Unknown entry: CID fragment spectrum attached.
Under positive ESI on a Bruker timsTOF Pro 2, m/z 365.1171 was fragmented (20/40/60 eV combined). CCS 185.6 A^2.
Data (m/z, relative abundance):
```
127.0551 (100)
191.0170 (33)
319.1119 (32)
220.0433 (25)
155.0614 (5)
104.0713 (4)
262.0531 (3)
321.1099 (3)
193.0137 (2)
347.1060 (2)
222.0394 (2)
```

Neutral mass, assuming [M+H]+: 365.1171 - 1.0073 = 364.1098 Da.
Accurate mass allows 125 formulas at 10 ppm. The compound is C17H20N2O5S (+1.5 ppm, 9 rings plus double bonds).
Identify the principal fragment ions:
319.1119 C16H19N2O3S+, loss of formic acid (or H2O + CO) (CH2O2)
220.0433 C11H10NO2S+, loss of C6H11NO3
191.0170 C10H7O2S+, loss of C7H14N2O3
127.0551 C10H7+, loss of C7H14N2O5S
104.0713 C4H10NO2+, loss of C13H11NO3S
Spectrum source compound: CC(C)(NC(=O)CCNS(=O)(=O)c1ccc2ccccc2c1)C(=O)O, C17H20N2O5S.
